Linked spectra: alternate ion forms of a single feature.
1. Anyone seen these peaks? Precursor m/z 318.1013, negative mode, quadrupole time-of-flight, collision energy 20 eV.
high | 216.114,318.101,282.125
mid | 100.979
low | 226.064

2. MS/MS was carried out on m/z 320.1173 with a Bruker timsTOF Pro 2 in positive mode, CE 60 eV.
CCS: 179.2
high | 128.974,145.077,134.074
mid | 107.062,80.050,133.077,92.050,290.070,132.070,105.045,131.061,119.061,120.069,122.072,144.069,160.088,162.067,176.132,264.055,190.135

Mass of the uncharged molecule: 319.1086 from 318.1013 as [M-H]-; 319.1100 from 320.1173 as [M+H]+.
Anyone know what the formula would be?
C16H18ClN3O2
Key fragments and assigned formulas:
from the [M+H]+ precursor, 145.077 C9H9N2+; 133.077 C8H9N2+; 128.974 C5H2ClO2+; 92.050 C6H6N+; 80.050 C5H6N+
2D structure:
n1ccc(CNC(=O)c2ccc(Cl)o2)cc1N1CCCCC1
What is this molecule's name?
5-chloro-N-{[2-(piperidin-1-yl)pyridin-4-yl]methyl}furan-2-carboxamide
